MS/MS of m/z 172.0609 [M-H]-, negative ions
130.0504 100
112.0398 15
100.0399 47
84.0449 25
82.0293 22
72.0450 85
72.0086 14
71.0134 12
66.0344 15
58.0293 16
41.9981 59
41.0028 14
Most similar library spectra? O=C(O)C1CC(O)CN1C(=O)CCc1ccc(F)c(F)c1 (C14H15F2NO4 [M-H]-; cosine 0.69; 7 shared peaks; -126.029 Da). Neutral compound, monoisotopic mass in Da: 173.0688. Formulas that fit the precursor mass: C7H11NO4 (-3.6 ppm), C8H12FNS (+4.2 ppm). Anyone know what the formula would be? C7H11NO4. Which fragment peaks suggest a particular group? 41.9981 = cyanate. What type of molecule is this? Carboxylic acids and derivatives / Amino acids, peptides, and analogues. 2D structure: N1(C(C)=O)CC(O)CC1C(=O)O. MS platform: Orbitrap ID-X. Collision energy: NCE 60.
